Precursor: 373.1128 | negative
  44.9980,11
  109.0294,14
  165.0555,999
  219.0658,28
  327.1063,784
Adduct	[M+HCOO]-
Neutral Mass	328.1158
Formula	C15H20O8
Groups	ketone; phenol; alcohol; glycoside; benzene ring
Smiles	CC(=O)c1c(C)cc(OC2OC(CO)C(O)C(O)C2O)cc1O
Instrument	Orbitrap ID-X
Collision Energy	15% (normalized)
